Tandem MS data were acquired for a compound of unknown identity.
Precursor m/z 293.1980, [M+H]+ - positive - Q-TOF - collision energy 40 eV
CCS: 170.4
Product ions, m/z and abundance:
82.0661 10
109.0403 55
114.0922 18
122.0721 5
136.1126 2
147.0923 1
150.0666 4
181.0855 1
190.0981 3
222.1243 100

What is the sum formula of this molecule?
C15H24N4O2
Structure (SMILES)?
C1CCCN1CC1CC(OC)CN1C(=O)c1cn[nH]c1C
Common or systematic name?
4-[(2S,4S)-4-methoxy-2-[(pyrrolidin-1-yl)methyl]pyrrolidine-1-carbonyl]-5-methyl-1H-pyrazole
